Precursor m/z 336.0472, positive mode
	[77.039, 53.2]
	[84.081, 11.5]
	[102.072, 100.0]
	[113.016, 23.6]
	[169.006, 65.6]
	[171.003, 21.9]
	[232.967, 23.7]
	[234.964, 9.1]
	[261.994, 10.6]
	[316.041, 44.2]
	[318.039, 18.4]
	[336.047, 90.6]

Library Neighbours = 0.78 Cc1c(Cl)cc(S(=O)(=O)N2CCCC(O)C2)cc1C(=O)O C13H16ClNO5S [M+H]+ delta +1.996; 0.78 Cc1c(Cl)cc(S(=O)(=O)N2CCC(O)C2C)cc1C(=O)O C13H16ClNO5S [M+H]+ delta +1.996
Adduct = [M+H]+
Neutral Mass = 335.0394
Candidate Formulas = C13H15ClFNO4S (+1.5 ppm), C11H11F6NO2S (-4.6 ppm), C10H14Cl2F3N3O2 (-4.8 ppm); 95 CHNOPSFCl formulas within 10 ppm
Formula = C13H15ClFNO4S
Neutral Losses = FH (hydrogen fluoride) to 316.041
Groups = carboxylic acid, sulfonamide, benzene ring, piperidine, aryl chloride
Smiles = c1(S(=O)(=O)N2CCCC(F)C2)cc(Cl)c(C)c(C(=O)O)c1
Instrument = Bruker timsTOF Pro 2
Collision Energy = 20/40/60 eV combined
Ccs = 170.8
